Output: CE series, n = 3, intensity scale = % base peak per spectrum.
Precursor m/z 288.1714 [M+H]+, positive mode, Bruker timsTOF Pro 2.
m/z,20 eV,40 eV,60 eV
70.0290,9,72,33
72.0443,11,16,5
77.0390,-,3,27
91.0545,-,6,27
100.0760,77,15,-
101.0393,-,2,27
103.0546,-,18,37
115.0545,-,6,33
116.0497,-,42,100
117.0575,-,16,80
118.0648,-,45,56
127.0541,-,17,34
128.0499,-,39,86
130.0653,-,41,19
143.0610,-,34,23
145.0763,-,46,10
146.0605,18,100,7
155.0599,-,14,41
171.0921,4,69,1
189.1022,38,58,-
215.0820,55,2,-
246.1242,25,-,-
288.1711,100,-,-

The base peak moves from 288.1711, C16H22N3O2+, at the lowest energy to 116.0497, C8H6N+, at the highest.
Fragments	246.1242 C13H16N3O2+; 215.0820 C12H11N2O2+; 189.1022 C11H13N2O+; 171.0921 C11H11N2+; 155.0599 C10H7N2+; 146.0605 C9H8NO+; 145.0763 C9H9N2+; 143.0610 C9H7N2+
Formula	C16H21N3O2
Smiles	CC(C)N(C)C(=O)N1CCOC(c2cccc(C#N)c2)C1
